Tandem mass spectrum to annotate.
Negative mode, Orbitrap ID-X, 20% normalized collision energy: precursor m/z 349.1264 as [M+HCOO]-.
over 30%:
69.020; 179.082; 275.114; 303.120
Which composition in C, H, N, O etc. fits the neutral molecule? C13H16N6O3. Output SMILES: COc1ccc(NC(C)=O)cc1NC(=O)CCn1cnnn1.
